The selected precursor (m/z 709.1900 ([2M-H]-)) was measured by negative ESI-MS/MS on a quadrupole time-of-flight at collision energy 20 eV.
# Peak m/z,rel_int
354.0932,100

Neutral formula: C18H17N3O3S. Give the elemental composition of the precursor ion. C36H33N6O6S2-.
